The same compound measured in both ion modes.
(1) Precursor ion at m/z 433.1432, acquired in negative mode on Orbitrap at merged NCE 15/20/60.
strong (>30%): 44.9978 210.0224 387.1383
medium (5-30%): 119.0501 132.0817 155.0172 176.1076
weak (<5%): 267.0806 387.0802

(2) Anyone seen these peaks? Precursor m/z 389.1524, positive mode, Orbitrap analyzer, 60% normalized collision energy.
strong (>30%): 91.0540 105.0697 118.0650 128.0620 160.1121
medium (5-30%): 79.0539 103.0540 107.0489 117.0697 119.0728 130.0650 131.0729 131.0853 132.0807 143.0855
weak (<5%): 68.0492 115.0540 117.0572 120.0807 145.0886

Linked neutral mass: 388.1450 from 433.1432 as [M+HCOO]-; 388.1451 from 389.1524 as [M+H]+
Assigned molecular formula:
C20H24N2O4S
Assigned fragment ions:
from the [M+H]+ precursor, 160.1121 C11H14N+; 128.0620 C10H8+; 118.0650 C8H8N+; 105.0697 C8H9+; 91.0540 C7H7+
Structure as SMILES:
c1cccc(C2CN(C(=O)NCc3ccc(S(C)(=O)=O)cc3)CC(C)O2)c1
